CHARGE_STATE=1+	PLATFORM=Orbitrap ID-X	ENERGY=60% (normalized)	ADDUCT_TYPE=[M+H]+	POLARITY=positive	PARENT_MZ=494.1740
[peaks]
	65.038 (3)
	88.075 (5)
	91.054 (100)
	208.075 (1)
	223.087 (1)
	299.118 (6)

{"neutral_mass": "493.1671", "formula": "C26H27N3O5S", "diagnostic_ions": "91.054 = benzyl/tropylium", "smiles": "c1cccc(NC(=O)c2ccccc2N(Cc2ccccc2)S(C)(=O)=O)c1C(=O)N1CCOCC1", "name": "2-[benzyl(methylsulfonyl)amino]-N-[2-(4-morpholinylcarbonyl)phenyl]benzamide"}
